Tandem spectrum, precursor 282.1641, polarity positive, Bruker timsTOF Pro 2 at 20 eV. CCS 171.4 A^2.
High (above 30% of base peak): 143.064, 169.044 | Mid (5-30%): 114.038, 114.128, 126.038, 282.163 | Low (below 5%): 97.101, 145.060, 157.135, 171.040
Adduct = [M+H]+
Formula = C14H23N3OS
Smiles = CCCC1(CNC(=O)NCCc2ncc(C)s2)CC1
